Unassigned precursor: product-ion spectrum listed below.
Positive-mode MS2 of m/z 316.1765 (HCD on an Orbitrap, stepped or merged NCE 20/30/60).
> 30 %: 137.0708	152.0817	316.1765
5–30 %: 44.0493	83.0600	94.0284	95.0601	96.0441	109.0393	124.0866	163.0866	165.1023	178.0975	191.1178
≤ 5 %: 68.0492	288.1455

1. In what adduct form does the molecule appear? [M+H]+
2. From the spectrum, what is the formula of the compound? C16H21N5O2
3. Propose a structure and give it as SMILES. CCOc1cccc(N2CCN(c3nccc(OC)n3)CC2)n1
